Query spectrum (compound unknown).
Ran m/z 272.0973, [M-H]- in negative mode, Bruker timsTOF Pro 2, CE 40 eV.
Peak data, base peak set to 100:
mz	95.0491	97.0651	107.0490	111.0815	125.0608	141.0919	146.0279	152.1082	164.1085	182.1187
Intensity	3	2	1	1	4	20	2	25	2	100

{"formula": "C12H19NO4S", "groups": "carboxylic acid, amide, thioether", "smiles": "O=C(CC1CCCCO1)NC1(C(=O)O)CCSC1"}
